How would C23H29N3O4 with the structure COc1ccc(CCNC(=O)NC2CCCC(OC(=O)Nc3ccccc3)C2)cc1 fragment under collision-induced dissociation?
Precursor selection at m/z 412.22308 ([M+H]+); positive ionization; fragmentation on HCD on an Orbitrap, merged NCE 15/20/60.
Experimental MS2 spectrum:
56.04921 40 C3H6N+
79.05383 5 C6H7+
81.06949 33 C6H9+
98.09625 35 C6H12N+
105.06947 10 C8H9+
116.10684 4 C6H14NO+
120.04396 7 C7H6NO+
135.08014 96 C9H11O+
138.05485 8 C7H8NO2+
142.08621 5 C7H12NO2+
152.10695 41 C9H14NO+
192.08052 2
195.11276 4 C10H15N2O2+
235.14430 17 C13H19N2O2+
261.12343 2 C14H17N2O3+
275.17569 100 C16H23N2O2+
293.18624 5 C16H25N2O3+
412.22326 7 C23H30N3O4+
